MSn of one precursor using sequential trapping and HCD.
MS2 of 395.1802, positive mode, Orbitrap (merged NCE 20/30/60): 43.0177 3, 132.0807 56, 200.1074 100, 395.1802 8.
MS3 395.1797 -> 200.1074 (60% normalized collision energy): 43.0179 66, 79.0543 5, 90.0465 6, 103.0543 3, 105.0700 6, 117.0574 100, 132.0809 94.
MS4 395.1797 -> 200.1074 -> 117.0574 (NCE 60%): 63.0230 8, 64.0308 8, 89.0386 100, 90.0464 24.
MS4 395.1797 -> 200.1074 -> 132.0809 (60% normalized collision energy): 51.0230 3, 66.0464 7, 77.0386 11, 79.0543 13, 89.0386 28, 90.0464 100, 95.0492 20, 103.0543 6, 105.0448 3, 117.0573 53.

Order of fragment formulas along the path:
C23H27N2O2S+ -(C10H13NOS)-> C13H14NO+ -(C4H4O)-> C9H10N+
Precursor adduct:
[M+H]+
Identify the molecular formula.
C23H26N2O2S
Give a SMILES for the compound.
CCc1ccc(-c2nc(CSCC(=O)NCCc3ccccc3)c(C)o2)cc1
Library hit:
iCRT3
